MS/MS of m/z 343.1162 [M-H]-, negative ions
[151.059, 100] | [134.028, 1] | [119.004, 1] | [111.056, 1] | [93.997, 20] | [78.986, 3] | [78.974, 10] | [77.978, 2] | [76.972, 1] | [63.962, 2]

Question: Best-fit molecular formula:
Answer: C15H24N2O3S2
Question: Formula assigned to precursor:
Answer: C15H23N2O3S2-
Question: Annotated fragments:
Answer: 151.059 C9H11S-, 93.997 CH4NO2S-, 78.974 HNO2S-
Question: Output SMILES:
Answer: c1c(CNC(=O)C(C)(C)NS(C)(=O)=O)sc2c1CCCCC2
Question: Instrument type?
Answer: Bruker timsTOF Pro 2
Question: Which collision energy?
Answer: 60 eV
Question: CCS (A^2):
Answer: 188.3
